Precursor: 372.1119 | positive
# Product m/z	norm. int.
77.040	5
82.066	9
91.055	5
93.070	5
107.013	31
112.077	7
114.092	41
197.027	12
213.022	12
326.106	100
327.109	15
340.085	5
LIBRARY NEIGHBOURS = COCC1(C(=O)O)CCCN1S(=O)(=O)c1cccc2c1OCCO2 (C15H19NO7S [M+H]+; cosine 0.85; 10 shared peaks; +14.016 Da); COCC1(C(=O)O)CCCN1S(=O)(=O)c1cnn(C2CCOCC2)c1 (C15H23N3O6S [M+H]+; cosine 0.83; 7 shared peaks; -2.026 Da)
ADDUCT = [M+H]+
FORMULA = C16H21NO7S
NEUTRAL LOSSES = CH2O2 (formic acid (or H2O + CO)) to 326.106
RDBE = 7
NAME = 1-(3,4-dihydro-2H-1,5-benzodioxepine-6-sulfonyl)-2-(methoxymethyl)pyrrolidine-2-carboxylic acid
SMILES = COCC1(C(=O)O)CCCN1S(=O)(=O)c1cccc2c1OCCCO2
INSTRUMENT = Bruker timsTOF Pro 2
COLLISION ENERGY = 20/40/60 eV combined
CCS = 170.7
